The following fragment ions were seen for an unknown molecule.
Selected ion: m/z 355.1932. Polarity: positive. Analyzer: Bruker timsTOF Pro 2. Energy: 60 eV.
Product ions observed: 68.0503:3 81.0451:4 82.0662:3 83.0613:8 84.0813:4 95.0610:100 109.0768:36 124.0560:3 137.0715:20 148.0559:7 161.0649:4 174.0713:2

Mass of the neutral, [M+H]+ basis: 355.1932 - 1.0073 = 354.1859 Da
46 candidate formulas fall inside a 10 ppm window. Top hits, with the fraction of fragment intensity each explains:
C20H23FN4O +0.9 ppm, 100%
C17H24F2N4O2 -2.3 ppm, 100%
C15H26N6O2S +6.0 ppm, 100%
No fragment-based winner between C20H23FN4O and C17H24F2N4O2; C20H23FN4O is assigned (+0.9 ppm, RDBE 11).
Can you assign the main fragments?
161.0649 C10H8FN+, loss of C10H16N3O
148.0559 C9H7FN+, loss of C11H17N3O
137.0715 C7H9N2O+, loss of C13H15FN2
84.0813 C5H10N+, loss of C15H14FN3O; tetrahydropyridinium (piperidine type)
83.0613 C4H7N2+, loss of C16H17FN2O
82.0662 C5H8N+, loss of C15H16FN3O
81.0451 C4H5N2+, loss of C16H19FN2O
68.0503 C4H6N+, loss of C16H18FN3O
Explained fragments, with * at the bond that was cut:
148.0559 *C(*)c1c[nH]c2cc(F)ccc12
137.0715 *C(=O)CCc1cncn1C
84.0813 *C1CCN(*)CC1
83.0613 *c1cncn1C
It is 1-[4-(6-fluoro-1H-indol-3-yl)piperidin-1-yl]-3-(1-methyl-1H-imidazol-5-yl)propan-1-one, C20H23FN4O; SMILES string C1CN(C(=O)CCc2cncn2C)CCC1c1c[nH]c2cc(F)ccc12.
